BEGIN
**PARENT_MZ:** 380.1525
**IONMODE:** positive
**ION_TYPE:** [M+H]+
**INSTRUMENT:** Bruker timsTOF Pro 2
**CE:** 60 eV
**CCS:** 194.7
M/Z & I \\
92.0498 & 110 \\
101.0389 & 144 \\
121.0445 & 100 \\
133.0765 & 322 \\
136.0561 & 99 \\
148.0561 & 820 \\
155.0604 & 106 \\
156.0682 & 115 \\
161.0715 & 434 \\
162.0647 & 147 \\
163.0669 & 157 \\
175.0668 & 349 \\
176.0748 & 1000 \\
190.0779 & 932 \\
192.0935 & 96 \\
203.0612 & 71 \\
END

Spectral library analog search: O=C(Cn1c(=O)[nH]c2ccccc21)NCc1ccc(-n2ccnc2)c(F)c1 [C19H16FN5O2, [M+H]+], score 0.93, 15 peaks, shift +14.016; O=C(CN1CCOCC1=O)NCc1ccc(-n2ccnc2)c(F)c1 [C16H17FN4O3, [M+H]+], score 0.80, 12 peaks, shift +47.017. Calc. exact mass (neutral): 379.1445. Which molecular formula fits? C20H18FN5O2. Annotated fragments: 190.0779 C10H9FN3+, 176.0748 C10H9FN2+, 175.0668 C10H8FN2+, 161.0715 C9H9N2O+, 148.0561 C9H7FN+. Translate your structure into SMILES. Cn1c(=O)n(CC(=O)NCc2ccc(-n3ccnc3)c(F)c2)c2ccccc21.
